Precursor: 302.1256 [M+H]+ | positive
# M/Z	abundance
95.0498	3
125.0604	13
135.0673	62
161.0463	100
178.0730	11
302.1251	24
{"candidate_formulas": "C11H22ClF2N3S (-2.6 ppm), C12H20N3O4P (-2.7 ppm), C14H15N5O3 (+2.8 ppm); 33 CHNOPSFCl formulas within 10 ppm", "formula": "C14H15N5O3", "fragments": "178.0730 C7H8N5O+; 161.0463 C7H5N4O+; 135.0673 C6H7N4+; 125.0604 C7H9O2+", "groups": "methoxy; urea; pyridine; furan", "smiles": "COCC(NC(=O)Nc1nnc2ccccn12)c1ccco1", "instrument": "Bruker timsTOF Pro 2", "collision_energy": "20 eV", "ccs": "170.0"}
